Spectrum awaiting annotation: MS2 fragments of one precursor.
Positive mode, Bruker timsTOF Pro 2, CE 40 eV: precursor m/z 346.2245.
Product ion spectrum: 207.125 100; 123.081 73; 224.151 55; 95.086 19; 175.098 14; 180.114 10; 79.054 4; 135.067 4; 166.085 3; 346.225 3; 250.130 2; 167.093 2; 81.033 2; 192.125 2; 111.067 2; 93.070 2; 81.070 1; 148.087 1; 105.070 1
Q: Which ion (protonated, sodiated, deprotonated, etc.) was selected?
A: [M+H]+
Q: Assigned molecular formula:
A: C18H27N5O2
Q: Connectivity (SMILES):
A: COC1CC(CNC(=O)C=C2CCCCC2)N(c2cc(N)ncn2)C1
Q: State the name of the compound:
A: N-{[(2R,4R)-1-(6-aminopyrimidin-4-yl)-4-methoxypyrrolidin-2-yl]methyl}-2-cyclohexylideneacetamide
